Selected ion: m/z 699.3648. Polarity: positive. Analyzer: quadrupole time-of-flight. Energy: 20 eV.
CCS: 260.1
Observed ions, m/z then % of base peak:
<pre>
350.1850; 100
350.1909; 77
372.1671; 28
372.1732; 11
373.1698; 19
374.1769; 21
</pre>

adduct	[2M+H]+
formula	C21H23N3O2
fragments	350.1850 C21H24N3O2+
